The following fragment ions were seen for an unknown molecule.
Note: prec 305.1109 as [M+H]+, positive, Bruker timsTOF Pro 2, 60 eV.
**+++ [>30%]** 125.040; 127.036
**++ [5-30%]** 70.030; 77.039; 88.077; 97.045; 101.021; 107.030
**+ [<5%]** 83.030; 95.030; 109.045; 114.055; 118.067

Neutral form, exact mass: 304.1035. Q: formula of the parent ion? C13H16F3N2O3+. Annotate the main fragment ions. 125.040 C7H6FO+, 88.077 C4H10NO+, 70.030 C3H4NO+. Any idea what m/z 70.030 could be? C3H4NO+. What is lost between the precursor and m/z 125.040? C6H10F2N2O2. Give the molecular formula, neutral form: C13H15F3N2O3. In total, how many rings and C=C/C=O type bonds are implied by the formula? 6. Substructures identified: urea, benzene ring, morpholine, aryl fluoride. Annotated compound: N-{[2-(difluoromethoxy)-6-fluorophenyl]methyl}morpholine-4-carboxamide. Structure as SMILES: O=C(NCc1c(F)cccc1OC(F)F)N1CCOCC1.
